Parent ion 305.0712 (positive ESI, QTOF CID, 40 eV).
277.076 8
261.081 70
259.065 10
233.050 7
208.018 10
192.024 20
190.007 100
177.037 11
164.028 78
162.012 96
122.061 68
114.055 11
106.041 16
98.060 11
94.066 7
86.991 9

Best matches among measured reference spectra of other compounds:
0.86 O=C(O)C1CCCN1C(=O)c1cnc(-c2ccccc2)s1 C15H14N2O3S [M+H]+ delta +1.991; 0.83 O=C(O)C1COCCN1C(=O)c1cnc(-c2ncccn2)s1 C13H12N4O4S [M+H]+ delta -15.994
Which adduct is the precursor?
[M+H]+
Candidate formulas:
C8H15F3N4OS2 (0.0 ppm), C11H6F2N8O (+2.2 ppm), C13H12N4O3S (+3.0 ppm), C8H10F2N8OS (-8.9 ppm); 67 CHNOPSFCl formulas within 10 ppm
Which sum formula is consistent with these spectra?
C13H12N4O3S
Peak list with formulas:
261.081 C12H13N4OS+, 192.024 C8H6N3OS+, 190.007 C8H4N3OS+, 164.028 C7H6N3S+, 162.012 C7H4N3S+
Which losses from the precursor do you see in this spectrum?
CO2 (carbon dioxide) to 261.081
What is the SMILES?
O=C(O)C1CCCN1C(=O)c1cnc(-c2ncccn2)s1
Identify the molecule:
(2R)-1-[2-(pyrimidin-2-yl)-1,3-thiazole-5-carbonyl]pyrrolidine-2-carboxylic acid
